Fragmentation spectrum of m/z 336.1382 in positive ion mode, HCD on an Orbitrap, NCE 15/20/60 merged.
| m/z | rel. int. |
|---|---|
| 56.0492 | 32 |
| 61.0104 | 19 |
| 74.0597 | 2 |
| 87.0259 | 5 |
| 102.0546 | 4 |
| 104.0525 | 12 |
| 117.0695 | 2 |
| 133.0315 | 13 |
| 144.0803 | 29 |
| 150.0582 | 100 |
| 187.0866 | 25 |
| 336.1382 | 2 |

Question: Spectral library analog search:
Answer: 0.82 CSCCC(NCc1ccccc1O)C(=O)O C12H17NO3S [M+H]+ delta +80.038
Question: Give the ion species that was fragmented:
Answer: [M+H]+
Question: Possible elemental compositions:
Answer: C12H24ClF2NO5 (-0.5 ppm), C16H21N3O3S (+1.7 ppm), C14H23F2N3S2 (+2.3 ppm), C14H23FNO5P (+3.4 ppm); 30 CHNOPSFCl formulas within 5 ppm
Question: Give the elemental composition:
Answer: C16H21N3O3S
Question: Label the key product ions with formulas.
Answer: 187.0866 C11H11N2O+; 150.0582 C5H12NO2S+; 144.0803 C10H10N+; 61.0104 C2H5S+; 56.0492 C3H6N+
Question: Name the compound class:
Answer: Organic acids and derivatives / Carboxylic acids and derivatives
Question: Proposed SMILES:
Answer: CSCCC(NC(=O)NCCc1c[nH]c2ccccc12)C(=O)O
